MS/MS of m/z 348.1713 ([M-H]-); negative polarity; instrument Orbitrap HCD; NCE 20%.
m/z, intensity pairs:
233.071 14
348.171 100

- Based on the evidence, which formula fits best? C21H23N3O2
- Detected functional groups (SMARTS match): alcohol, urea, benzene ring, indole, piperidine
- Proposed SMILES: CC1CCC(O)CN1C(=O)Nc1c(-c2ccccc2)[nH]c2ccccc12
